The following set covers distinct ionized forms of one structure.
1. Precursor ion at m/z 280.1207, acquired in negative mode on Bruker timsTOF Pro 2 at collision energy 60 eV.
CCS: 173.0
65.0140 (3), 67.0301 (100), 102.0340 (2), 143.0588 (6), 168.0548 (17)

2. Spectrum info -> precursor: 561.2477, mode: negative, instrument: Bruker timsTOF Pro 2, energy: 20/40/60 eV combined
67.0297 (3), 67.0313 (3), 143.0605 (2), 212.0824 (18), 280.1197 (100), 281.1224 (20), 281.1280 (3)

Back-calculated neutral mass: 281.1280 from 280.1207 as [M-H]-; 281.1275 from 561.2477 as [2M-H]-.
- Deduce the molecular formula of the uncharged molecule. C15H15N5O
- Major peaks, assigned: from the [M-H]- precursor, 168.0548 C10H6N3-, 67.0301 C3H3N2-, 65.0140 C3HN2-
- Report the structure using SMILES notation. O=C(NCCn1ccnc1)c1cc(-c2ccccc2)[nH]n1
